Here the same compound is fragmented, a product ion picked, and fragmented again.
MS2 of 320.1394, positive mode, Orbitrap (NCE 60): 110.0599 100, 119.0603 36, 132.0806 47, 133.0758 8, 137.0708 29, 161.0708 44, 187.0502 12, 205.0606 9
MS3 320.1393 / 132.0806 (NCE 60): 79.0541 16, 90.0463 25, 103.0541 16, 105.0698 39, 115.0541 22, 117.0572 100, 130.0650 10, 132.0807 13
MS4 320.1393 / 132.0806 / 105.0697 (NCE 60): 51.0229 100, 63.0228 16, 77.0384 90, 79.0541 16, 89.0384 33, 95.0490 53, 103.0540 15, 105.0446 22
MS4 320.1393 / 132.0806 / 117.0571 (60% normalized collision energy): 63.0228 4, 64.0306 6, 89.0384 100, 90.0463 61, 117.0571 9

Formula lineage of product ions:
C19H18N3O2+, minus C10H8N2O2 gives C9H10N+, minus CHN gives C8H9+
C19H18N3O2+, minus C10H8N2O2 gives C9H10N+, minus CH3 gives C8H7N+
Which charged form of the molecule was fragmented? [M+H]+. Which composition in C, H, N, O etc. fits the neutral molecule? C19H17N3O2. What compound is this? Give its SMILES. Cc1ccc2ncc(C(=O)N3CCc4ccccc4C3)c(=O)n2c1.
